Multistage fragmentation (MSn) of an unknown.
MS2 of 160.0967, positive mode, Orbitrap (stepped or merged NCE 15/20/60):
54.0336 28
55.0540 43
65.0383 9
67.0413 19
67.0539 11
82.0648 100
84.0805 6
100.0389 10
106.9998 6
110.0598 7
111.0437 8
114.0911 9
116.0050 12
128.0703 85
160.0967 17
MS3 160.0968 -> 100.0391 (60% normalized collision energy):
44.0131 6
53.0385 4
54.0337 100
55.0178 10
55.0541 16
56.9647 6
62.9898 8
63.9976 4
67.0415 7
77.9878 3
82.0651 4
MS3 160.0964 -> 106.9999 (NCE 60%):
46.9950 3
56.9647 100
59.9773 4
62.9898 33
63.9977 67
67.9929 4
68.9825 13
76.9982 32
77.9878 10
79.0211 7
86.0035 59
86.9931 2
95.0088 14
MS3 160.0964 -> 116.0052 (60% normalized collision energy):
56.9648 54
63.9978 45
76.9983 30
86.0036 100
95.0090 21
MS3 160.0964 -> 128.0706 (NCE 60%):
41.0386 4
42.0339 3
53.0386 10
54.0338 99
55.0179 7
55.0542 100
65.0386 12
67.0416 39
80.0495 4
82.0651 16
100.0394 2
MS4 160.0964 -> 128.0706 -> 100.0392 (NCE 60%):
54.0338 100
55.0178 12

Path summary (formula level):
C7H14NO3+ -(C3H8O)-> C4H6NO2+
C7H14NO3+ -(CH4O)-> C6H10NO2+ -(C2H4)-> C4H6NO2+
adduct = [M+H]+
formula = C7H13NO3
name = 2-Amino-2-(1-methoxycyclobutyl)acetic acid
smiles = COC1(C(N)C(=O)O)CCC1
